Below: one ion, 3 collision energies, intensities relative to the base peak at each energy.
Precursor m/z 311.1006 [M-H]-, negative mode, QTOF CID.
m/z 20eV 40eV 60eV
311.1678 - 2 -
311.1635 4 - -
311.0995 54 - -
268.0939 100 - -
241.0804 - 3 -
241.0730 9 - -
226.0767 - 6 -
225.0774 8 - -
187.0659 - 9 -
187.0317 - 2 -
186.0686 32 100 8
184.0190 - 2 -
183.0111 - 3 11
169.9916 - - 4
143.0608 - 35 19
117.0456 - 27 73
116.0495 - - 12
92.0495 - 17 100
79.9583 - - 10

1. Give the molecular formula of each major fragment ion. 268.0939 C12H10N7O-; 186.0686 C10H8N3O-; 143.0608 C9H7N2-
2. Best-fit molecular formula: C13H12N8O2
3. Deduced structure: NC(=O)c1cc(C(=O)NCc2nnn[nH]2)nn1-c1ccccc1
